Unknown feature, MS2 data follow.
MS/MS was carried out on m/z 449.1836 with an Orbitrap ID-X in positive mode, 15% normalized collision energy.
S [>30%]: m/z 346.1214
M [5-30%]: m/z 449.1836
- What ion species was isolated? [M+H]+
- Suggest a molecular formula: C21H28N4O5S
- Deduced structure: CCOC(=O)CNC(=O)NC1CCN(C2=NS(=O)(=O)C(c3ccc(C)cc3)=C2C)CC1
- What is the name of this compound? ETHYL N-({1-[4-METHYL-5-(4-METHYLPHENYL)-1,1-DIOXIDO-3-ISOTHIAZOLYL]-4-PIPERIDINYL}CARBAMOYL)GLYCINATE
